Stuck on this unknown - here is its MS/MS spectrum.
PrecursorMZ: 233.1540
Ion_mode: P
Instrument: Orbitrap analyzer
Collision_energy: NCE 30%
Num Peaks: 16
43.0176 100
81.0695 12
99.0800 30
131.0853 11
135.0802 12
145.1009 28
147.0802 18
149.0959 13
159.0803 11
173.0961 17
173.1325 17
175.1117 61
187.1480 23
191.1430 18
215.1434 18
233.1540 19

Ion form [M+H-H2O]+; neutral M computed as 233.1540 + 17.0033 = 250.1573.
5 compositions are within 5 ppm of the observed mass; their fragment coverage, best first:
C15H22O3 +1.6 ppm, 100%
C12H23FO4 -3.0 ppm, 56%
C10H23ClN4O +5.0 ppm, 42%
The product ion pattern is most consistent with C15H22O3 (mass error +1.6 ppm, RDBE 5).
Peak-by-peak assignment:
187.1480 C14H19+, loss of CH2O2
175.1117 C12H15O+, loss of C3H6O
145.1009 C11H13+, loss of C4H8O2
99.0800 C6H11O+, loss of C9H10O
43.0176 C2H3O+, loss of C13H18O
Annotated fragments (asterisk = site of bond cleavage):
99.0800 *CC(C(*)=O)=C(C)C
Assigned: Procurcumadiol / C15H22O3 / CC1=CC(=O)C(=C(C)C)CC2(O)C1CCC2(C)O
Which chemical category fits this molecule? Lipids and lipid-like molecules / Prenol lipids
